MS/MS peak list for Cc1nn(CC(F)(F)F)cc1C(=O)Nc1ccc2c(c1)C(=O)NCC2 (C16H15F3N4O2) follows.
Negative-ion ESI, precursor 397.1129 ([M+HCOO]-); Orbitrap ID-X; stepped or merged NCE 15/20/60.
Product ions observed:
strong (>30%): 351.1074 [C16H14F3N4O2-]
medium (5-30%): 41.9981 [CNO-] 44.9977 68.9953 [CF3-] 132.0450 [C8H6NO-] 143.0421 [C6H5F2N2-] 163.0483 [C6H6F3N2-] 187.0507 [C10H7N2O2-]
weak (<5%): 127.9949 161.0715 [C9H9N2O-] 185.0715
